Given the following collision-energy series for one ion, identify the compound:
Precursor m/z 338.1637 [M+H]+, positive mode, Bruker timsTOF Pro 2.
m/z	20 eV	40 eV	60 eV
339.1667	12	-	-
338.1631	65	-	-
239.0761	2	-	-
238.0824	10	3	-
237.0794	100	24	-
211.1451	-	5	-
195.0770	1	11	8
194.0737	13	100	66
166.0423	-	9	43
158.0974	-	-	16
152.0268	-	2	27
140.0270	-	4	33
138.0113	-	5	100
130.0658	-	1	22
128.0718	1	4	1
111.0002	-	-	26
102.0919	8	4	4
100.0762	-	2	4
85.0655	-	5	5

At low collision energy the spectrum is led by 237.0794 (C12H14ClN2O+); at high energy, 138.0113 (C7H5ClN+) takes over.
{"formula": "C17H24ClN3O2", "smiles": "O=C(NC1CCCN(c2ccccc2Cl)C1)N1CCCC1CO"}
